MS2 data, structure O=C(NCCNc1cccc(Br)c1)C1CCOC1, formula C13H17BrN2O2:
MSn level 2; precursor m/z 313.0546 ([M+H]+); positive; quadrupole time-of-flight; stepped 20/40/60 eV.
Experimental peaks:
142.087 | 100 = C7H12NO2+ / 98.060 | 15 = C5H8NO+ / 112.076 | 8 = C6H10NO+ / 68.050 | 7 = C4H6N+ / 313.055 | 4 = C13H18BrN2O2+ /
69.034 | 3 = C4H5O+ / 118.065 | 2 = C8H8N+
CCS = 166.3
